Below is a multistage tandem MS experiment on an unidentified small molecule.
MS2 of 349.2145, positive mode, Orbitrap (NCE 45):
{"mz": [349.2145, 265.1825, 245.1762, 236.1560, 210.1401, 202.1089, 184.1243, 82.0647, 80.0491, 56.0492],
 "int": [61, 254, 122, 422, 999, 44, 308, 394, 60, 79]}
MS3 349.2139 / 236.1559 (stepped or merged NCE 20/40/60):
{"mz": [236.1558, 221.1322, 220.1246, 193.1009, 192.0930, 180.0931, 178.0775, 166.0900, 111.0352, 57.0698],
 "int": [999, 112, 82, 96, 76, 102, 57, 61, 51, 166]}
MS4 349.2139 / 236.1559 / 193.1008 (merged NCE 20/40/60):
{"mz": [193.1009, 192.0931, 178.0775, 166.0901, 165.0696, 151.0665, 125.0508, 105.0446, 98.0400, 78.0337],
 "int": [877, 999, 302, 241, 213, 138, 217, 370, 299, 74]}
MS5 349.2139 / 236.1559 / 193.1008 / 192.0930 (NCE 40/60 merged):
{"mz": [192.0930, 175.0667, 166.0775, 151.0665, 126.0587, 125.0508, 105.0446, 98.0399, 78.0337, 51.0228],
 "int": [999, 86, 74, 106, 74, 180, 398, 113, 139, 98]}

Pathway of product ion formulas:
C17H26FN6O+, minus C4H7N3O gives C13H19FN3+, minus C3H7 gives C10H12FN3+, minus H gives C10H11FN3+
Which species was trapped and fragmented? [M+H]+
Formula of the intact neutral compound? C17H25FN6O
Which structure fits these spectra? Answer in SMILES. Cc1nc(CN2CCN(c3nc(C(C)(C)C)nc(C)c3F)CC2)no1
